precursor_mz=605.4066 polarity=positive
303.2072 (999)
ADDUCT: [2M+H]+
NEUTRAL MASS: 302.1994
FORMULA: C18H26N2O2
FRAGMENTS: 303.2072 C18H27N2O2+
INSTRUMENT: Bruker timsTOF Pro 2
COLLISION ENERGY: 20 eV
CCS: 257.1
